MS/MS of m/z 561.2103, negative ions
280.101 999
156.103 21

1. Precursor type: [2M-H]-
2. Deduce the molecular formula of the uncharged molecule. C14H19NO3S
3. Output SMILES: O=C(Cc1ccsc1)NCC1(C(=O)O)CCCCC1
4. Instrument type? Bruker timsTOF Pro 2
5. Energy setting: 20 eV
6. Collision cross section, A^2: 241.0
